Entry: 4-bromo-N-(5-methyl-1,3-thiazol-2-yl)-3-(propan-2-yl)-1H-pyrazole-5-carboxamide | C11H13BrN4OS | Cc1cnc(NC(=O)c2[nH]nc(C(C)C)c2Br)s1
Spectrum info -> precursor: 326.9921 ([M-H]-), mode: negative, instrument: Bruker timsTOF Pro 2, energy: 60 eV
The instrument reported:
mass: 78.920 97.996 117.929 186.988 186.991
rel. int.: 100 4 10 6 2
ion: [Br-] [C3H2N2S-] - [C6H8BrN2-] -
CCS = 166.9
